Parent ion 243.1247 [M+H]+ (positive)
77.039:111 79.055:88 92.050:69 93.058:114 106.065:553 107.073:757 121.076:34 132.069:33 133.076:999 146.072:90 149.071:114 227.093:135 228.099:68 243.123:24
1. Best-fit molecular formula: C13H14N4O
2. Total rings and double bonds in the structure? 9
3. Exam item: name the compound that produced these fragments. 2-methyl-2-{3-[(6-methylpyridin-3-yl)methyl]-1,2,4-oxadiazol-5-yl}propanenitrile
4. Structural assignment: Cc1ccc(Cc2noc(C(C)(C)C#N)n2)cn1
5. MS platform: Bruker timsTOF Pro 2
6. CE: 40 eV
7. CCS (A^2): 162.3
